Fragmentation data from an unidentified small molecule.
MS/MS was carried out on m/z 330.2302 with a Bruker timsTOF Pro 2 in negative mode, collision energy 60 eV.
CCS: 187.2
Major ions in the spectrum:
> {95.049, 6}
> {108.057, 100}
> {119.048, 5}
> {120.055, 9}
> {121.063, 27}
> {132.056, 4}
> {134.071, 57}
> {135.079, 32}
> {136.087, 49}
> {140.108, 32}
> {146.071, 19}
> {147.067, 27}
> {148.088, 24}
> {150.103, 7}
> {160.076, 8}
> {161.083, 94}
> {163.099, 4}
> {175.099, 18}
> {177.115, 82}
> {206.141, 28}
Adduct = [M-H]-
Formula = C18H29N5O
Smiles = Cc1nnc(C2CN(C)CC23CN(C(=O)CC2CC(C)(C)C2)C3)[nH]1
